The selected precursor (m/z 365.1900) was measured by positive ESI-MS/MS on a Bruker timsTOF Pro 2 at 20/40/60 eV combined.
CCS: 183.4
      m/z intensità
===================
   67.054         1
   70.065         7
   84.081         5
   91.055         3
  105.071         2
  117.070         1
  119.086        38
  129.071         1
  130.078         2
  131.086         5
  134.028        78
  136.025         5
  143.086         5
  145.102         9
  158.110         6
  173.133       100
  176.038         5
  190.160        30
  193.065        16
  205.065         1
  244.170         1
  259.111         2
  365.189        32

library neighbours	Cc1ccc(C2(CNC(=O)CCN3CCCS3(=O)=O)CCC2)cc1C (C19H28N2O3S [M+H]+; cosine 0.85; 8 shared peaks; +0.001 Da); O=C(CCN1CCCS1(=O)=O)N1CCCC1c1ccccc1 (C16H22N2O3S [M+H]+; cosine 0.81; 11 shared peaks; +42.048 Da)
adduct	[M+H]+
formula	C19H28N2O3S
smiles	Cc1cccc(C2CCCCN2C(=O)CCN2CCCS2(=O)=O)c1C
